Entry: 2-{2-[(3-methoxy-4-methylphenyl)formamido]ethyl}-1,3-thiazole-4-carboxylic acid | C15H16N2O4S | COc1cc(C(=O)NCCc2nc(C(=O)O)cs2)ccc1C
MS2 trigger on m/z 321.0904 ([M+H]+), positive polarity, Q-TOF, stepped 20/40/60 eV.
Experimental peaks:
below 5%: 106.0418 [C7H6O+]; 110.0064 [C5H4NS+]; 123.0811 [C8H11O+]. 5-30%: 77.0392 [C6H5+]; 121.0654 [C8H9O+]; 156.0120 [C6H6NO2S+]; 166.0869 [C9H12NO2+]; 321.0918 [C15H17N2O4S+]. above 30% of base peak: 91.0548 [C7H7+]; 138.0013 [C6H4NOS+]; 149.0606 [C9H9O2+].
Ion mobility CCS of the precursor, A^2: 176.0
